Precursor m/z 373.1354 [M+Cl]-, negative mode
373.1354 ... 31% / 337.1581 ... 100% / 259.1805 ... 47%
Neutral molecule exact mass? 338.1664. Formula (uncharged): C17H26N2O3S. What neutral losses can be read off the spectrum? ClH (hydrogen chloride) to 337.1581. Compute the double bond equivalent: 6. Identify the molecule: 2-[cyclohexyl(methylsulfonyl)amino]-N-(2,5-dimethylphenyl)acetamide. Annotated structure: Cc1ccc(C)c(NC(=O)CN(C2CCCCC2)S(C)(=O)=O)c1. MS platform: Orbitrap ID-X. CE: merged NCE 15/20/60.
